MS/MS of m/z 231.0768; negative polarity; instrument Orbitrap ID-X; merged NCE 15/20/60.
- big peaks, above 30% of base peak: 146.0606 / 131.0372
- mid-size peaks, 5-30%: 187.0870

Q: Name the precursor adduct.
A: [M-H]-
Q: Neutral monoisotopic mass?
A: 232.0848
Q: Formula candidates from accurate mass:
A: C6H13N6O2P (+1.4 ppm), C7H12F4N2O2 (+2.5 ppm), C12H12N2O3 (-3.1 ppm), C12H15ClF2 (+4.5 ppm); 8 CHNOPSFCl formulas within 5 ppm
Q: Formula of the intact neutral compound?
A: C12H12N2O3
Q: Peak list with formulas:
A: 187.0870 C11H11N2O-
Q: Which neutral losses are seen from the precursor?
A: CO2 (carbon dioxide) to 187.0870
Q: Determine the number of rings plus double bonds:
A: 8
Q: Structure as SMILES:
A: COc1ccc(-n2nc(C(=O)O)cc2C)cc1
